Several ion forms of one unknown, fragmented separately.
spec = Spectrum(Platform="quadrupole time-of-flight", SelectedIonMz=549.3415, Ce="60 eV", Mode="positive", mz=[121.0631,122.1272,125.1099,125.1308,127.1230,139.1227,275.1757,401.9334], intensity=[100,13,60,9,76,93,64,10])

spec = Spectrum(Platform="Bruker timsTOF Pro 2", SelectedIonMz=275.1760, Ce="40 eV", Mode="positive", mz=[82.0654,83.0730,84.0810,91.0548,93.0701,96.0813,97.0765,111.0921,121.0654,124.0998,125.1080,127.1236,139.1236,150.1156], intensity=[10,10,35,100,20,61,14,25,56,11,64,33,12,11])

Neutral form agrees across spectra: 274.1671 from 549.3415 as [2M+H]+, 274.1687 from 275.1760 as [M+H]+.
Formula: C16H22N2O2
Fragments: from the [2M+H]+ precursor, 275.1757 C16H23N2O2+; 139.1227 C8H15N2+; 127.1230 C7H15N2+; 121.0631 C8H9O+
Smiles: Cc1cccc(OCC(=O)N2CCN3CCCC3C2)c1
